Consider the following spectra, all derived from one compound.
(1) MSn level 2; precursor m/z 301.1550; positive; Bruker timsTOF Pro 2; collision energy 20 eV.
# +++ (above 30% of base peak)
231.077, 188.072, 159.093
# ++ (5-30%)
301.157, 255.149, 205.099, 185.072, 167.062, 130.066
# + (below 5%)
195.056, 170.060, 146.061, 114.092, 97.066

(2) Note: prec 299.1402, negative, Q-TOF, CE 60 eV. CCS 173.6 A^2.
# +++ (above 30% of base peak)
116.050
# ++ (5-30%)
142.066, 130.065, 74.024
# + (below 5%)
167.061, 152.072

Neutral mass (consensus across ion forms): 300.1477 from 301.1550 as [M+H]+; 300.1475 from 299.1402 as [M-H]-
formula	C17H20N2O3
fragments	from the [M-H]- precursor, 152.072 C8H10NO2-, 142.066 C10H8N-, 130.065 C9H8N-, 116.050 C8H6N-, 74.024 C2H4NO2-
smiles	CC(C(=O)NC(Cc1c[nH]c2ccccc12)C(=O)O)C1CC1
